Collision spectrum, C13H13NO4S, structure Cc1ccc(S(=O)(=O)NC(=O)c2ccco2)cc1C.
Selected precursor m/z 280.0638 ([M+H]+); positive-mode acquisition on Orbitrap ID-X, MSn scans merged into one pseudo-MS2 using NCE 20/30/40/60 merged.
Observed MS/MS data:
**S, > 30 %** 51.023 [C4H3+] 79.054 95.049 105.070 [C8H9+] 107.049 108.057 123.080 169.032 [C8H9O2S+]
**M, 5–30 %** 67.054 77.038 [C6H5+] 95.086 103.054 [C8H7+] 280.065 [C13H14NO4S+]
**W, ≤ 5 %** 90.046 [C7H6+] 121.065
